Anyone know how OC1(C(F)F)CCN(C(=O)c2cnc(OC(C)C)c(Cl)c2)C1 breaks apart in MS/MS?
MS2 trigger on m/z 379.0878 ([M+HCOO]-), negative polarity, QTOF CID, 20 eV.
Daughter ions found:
* 96.044 | 17 [C5H6NO-]
* 146.060 | 2 [C9H8NO-]
* 178.097 | 3
* 293.070 | 100 [C14H14ClN2O3-]
* 315.072 | 5 [C14H14ClF2N2O2-]
* 333.086 | 28
